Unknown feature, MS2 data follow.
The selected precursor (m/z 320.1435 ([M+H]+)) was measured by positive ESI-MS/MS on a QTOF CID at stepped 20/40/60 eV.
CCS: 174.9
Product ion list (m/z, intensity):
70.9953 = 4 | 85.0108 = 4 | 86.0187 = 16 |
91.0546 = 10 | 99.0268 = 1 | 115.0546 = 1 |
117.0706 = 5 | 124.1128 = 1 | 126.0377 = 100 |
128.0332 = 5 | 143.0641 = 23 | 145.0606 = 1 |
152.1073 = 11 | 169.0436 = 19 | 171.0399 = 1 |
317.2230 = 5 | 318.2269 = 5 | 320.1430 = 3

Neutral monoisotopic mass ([M+H]+): 320.1435 - 1.0073 = 319.1362 Da
Tolerance 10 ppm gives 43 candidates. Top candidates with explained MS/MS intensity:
C13H22FN3O3S -1.2 ppm, 88%
C16H21N3O2S +2.4 ppm, 89%
C11H22ClN7S +5.1 ppm, 83%
C9H18FN9OS +7.3 ppm, 89%
C13H25N3O2S2 -8.1 ppm, 88%
The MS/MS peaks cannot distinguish C16H21N3O2S from C9H18FN9OS. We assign C16H21N3O2S (+2.4 ppm error, RDBE 8).
Candidate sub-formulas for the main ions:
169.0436 C7H9N2OS+, loss of C9H13NO
152.1073 C9H14NO+, loss of C7H8N2OS
143.0641 C6H11N2S+, loss of C10H11NO2
126.0377 C6H8NS+, loss of C10H14N2O2
117.0706 C9H9+, loss of C7H13N3O2S
91.0546 C7H7+, loss of C9H15N3O2S; benzyl/tropylium
Everything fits Cc1nc(CNC(=O)NC(CO)Cc2ccccc2)sc1C, a C16H21N3O2S molecule.
